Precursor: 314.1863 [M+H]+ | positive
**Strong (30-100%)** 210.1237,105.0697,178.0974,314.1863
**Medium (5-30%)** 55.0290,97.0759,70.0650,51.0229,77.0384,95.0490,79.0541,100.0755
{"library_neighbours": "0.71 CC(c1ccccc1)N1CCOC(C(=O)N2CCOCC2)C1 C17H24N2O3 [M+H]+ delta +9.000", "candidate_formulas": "C18H23N3O2 (0.0 ppm), C9H25FN7O2P (-0.4 ppm), C8H21F2N9O2 (+1.3 ppm), C13H26F3N3S (-3.0 ppm), C12H29Cl2N5 (-3.1 ppm); 13 CHNOPSFCl formulas within 5 ppm", "formula": "C18H23N3O2", "precursor_ion": "C18H24N3O2+", "smiles": "COCc1cc(=O)n(Cc2ccccc2C)c(N2CCCC2)n1", "instrument": "Orbitrap ID-X, MSn scans merged into one pseudo-MS2", "collision_energy": "stepped or merged NCE 20/30/40/60"}
